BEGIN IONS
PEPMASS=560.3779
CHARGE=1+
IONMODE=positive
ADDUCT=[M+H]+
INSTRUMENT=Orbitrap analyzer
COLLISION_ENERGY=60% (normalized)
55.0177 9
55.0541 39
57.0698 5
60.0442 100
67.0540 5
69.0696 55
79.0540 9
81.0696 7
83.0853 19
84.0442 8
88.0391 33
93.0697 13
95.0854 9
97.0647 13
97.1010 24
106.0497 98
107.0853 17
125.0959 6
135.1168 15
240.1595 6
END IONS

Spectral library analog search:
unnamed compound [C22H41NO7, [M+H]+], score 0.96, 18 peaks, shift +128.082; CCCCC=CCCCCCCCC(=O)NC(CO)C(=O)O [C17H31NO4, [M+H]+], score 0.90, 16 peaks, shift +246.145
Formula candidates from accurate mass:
C34H49N5S (-0.4 ppm), C29H53NO9 (-2.5 ppm), C28H53F4NO3S (+4.3 ppm), C26H56ClFN3O4P (+4.5 ppm); 59 CHNOPSFCl formulas within 5 ppm
Which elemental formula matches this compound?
C29H53NO9
What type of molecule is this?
Organic acids and derivatives > Carboxylic acids and derivatives > Amino acids, peptides, and analogues
Structural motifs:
carboxylic acid; ester; amide; alcohol
Structure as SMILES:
CC(C)CCCCC(CC(=O)NC(CO)C(=O)O)OC(=O)CC(CCC(C)C)OC(=O)CC(O)CCC(C)C
